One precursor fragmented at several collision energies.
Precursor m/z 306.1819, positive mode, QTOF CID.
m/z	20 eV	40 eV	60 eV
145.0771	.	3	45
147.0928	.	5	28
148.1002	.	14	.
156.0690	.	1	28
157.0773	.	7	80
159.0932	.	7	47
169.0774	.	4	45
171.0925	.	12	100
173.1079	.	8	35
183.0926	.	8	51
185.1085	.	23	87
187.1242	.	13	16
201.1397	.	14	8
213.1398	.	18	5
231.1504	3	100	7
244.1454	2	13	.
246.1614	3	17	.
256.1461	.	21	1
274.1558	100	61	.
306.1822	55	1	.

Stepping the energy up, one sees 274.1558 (C15H20N3O2+) lose its lead to 171.0925 (C11H11N2+).
Question: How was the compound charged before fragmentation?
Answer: [M+H]+
Question: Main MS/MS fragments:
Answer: 274.1558 C15H20N3O2+, 256.1461 C15H18N3O+, 246.1614 C14H20N3O+, 244.1454 C14H18N3O+, 231.1504 C14H19N2O+, 213.1398 C14H17N2+, 201.1397 C13H17N2+, 187.1242 C12H15N2+
Question: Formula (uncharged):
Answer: C16H23N3O3
Question: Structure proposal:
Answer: COC(=O)N1CCC(c2nccc(C3CCOCC3)n2)CC1
